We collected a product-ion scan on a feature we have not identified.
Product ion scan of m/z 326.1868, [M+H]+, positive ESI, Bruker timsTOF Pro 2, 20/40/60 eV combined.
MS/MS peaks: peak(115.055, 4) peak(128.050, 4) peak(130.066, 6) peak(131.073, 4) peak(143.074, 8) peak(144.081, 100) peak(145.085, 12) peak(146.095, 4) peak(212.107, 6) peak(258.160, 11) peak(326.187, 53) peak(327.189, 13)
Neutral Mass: 325.1790
Precursor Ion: C19H24N3O2+
Fragments: 258.160 C15H20N3O+, 212.107 C14H14NO+, 144.081 C10H10N+, 143.074 C10H9N+, 131.073 C9H9N+, 130.066 C9H8N+, 128.050 C9H6N+, 115.055 C9H7+
Formula: C19H23N3O2
Rdbe: 10
Groups: amide; benzene ring; indole; piperazine
Name: 1-(4-cyclopropanecarbonylpiperazin-1-yl)-2-(2-methyl-1H-indol-1-yl)ethan-1-one
Smiles: c1cccc2c1cc(C)n2CC(=O)N1CCN(C(=O)C2CC2)CC1
